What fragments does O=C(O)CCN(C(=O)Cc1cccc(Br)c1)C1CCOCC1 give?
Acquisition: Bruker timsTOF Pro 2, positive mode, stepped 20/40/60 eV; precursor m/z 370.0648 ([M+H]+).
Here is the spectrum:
S (over 30%) | 168.9653 [C7H6Br+], 174.1132 [C8H16NO3+], 267.9964 [C11H11BrNO2+]
M (5 to 30%) | 85.0661 [C5H9O+], 90.0471 [C7H6+], 90.0556 [C3H8NO2+], 102.0557 [C4H8NO2+], 114.0923 [C6H12NO+], 286.0075 [C11H13BrNO3+], 352.0544 [C16H19BrNO3+], 370.0650 [C16H21BrNO4+]
